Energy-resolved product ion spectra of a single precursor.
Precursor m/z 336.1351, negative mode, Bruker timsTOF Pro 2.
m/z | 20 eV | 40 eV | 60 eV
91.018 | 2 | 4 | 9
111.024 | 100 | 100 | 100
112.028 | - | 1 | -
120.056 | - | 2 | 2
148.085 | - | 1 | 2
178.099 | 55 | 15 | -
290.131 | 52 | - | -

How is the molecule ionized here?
[M+HCOO]-
Elemental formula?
C15H18FN3O2
SMILES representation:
CCc1cc(C(=O)NC(C)COc2ccc(F)cc2)[nH]n1
